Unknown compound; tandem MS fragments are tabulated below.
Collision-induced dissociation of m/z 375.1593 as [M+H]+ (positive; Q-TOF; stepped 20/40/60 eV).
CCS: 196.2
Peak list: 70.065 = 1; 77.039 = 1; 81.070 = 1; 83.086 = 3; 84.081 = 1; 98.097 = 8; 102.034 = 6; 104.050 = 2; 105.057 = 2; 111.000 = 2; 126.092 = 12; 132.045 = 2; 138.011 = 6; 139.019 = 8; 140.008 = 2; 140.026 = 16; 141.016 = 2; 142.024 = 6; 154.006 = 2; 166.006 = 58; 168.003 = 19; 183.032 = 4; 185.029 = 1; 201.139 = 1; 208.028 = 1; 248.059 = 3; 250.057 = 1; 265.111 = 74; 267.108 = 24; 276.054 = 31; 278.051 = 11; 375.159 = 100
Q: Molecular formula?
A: C19H23ClN4O2
Q: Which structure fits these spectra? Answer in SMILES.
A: CC1CCCCN1C(=O)c1ccc(NCc2noc(C3CC3)n2)cc1Cl
